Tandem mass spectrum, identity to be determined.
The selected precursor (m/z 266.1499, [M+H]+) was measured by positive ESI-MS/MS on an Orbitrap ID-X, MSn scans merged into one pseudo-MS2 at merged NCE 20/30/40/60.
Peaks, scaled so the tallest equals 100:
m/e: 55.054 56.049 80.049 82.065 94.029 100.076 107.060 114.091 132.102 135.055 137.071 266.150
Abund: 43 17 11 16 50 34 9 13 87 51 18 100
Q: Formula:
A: C13H19N3O3
Q: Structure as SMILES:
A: COC1CC(CO)N(C(=O)c2cnc(C)nc2C)C1
